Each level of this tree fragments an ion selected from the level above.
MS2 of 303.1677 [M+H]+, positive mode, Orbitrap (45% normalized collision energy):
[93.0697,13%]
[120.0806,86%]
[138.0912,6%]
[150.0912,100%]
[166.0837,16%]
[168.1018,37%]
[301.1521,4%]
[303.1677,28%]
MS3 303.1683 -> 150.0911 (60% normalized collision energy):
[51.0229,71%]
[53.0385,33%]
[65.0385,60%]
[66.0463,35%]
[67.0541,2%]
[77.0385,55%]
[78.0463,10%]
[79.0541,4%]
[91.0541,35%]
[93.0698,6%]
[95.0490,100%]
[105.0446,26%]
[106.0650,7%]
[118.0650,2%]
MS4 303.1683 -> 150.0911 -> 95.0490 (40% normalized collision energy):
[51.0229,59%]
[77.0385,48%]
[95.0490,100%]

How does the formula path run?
C15H22F3N2O+ -(C6H10F3N)-> C9H12NO+ -(C3H5N)-> C6H7O+
Neutral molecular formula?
C15H21F3N2O
Structure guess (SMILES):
C1CN(Cc2ncc(C)c(OC)c2C)CCC1C(F)(F)F
